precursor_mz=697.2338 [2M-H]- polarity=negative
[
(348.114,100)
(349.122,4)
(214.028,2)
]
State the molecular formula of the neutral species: C15H19N5O3S
Which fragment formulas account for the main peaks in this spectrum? 348.114 C15H18N5O3S-
What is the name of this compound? 5-[2-(1H-imidazol-2-yl)piperidine-1-carbonyl]-6-methylpyridine-3-sulfonamide
Tentative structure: Cc1ncc(S(N)(=O)=O)cc1C(=O)N1CCCCC1c1ncc[nH]1
Instrument: Bruker timsTOF Pro 2
CE: 40 eV
Collision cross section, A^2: 243.9
